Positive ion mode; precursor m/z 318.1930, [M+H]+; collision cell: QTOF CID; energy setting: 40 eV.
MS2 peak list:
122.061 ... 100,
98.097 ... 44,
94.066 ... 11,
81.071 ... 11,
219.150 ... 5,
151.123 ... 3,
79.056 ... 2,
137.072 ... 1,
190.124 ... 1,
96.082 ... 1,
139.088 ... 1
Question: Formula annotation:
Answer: C16H23N5O2
Question: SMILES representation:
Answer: Cc1ccc(O)c(CNC2CCCCC2n2cc(CO)nn2)n1
